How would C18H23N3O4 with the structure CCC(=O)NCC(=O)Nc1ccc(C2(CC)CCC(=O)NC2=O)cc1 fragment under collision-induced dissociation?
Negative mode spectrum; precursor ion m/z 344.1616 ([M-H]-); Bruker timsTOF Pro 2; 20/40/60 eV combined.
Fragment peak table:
peakList = [(344.162, 100, "C18H22N3O4-"), (202.075, 43, "C11H10N2O2-"), (288.136, 42, "C15H18N3O3-"), (229.063, 28, "C12H9N2O3-"), (231.115, 21, "C13H15N2O2-"), (112.042, 7, "C5H6NO2-"), (158.025, 5, "C9H4NO2-"), (187.051, 4, "C10H7N2O2-")]
